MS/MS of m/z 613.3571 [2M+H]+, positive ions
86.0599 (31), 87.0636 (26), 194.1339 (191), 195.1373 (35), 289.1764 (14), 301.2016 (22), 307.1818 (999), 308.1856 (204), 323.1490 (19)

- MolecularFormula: C17H23FN2O2
- Give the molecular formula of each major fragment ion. 307.1818 C17H24FN2O2+; 194.1339 C12H17FN+; 86.0599 C4H8NO+
- In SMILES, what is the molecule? O=C(C1CC(O)CN1)N1CCC(Cc2cccc(F)c2)CC1
- MS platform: Bruker timsTOF Pro 2
- Which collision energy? 40 eV
- CCS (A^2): 240.2
